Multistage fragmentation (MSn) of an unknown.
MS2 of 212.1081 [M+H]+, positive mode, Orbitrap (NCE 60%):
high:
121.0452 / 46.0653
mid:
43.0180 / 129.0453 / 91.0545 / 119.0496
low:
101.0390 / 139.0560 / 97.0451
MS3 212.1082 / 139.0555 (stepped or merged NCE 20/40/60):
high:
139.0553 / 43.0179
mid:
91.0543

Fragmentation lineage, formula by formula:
C11H15FNO2+, minus C3H7NO gives C8H8FO+
FORMULA	C11H14FNO2
SMILES	CN(C)C(C)(C(=O)O)c1ccc(F)cc1
